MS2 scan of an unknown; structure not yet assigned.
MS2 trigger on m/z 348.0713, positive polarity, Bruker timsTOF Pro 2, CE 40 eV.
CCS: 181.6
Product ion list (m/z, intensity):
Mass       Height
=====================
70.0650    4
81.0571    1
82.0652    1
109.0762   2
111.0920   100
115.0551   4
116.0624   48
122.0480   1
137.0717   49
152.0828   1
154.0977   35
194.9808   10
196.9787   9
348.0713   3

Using [M+H]+, the arithmetic 348.0713 - 1.0073 gives 347.0640 Da for M.
Elemental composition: C16H18BrN3O, +2.0 ppm, RDBE 9.
Candidate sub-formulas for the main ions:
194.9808 C9H8Br+, loss of C7H11N3O
154.0977 C7H12N3O+, loss of C9H7Br
137.0717 C7H9N2O+, loss of C9H10BrN
116.0624 C9H8+, loss of C7H11BrN3O
111.0920 C6H11N2+, loss of C10H8BrNO
Fragment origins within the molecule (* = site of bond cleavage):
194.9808 *C1CCc2c(Br)cccc21
154.0977 *NC(=O)c1c(C)nn(C)c1C
137.0717 *C(=O)c1c(C)nn(C)c1C
116.0624 *c1cccc2c1CCC2*
In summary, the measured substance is Cc1nn(C)c(C)c1C(=O)NC1CCc2c(Br)cccc21, of composition C16H18BrN3O.
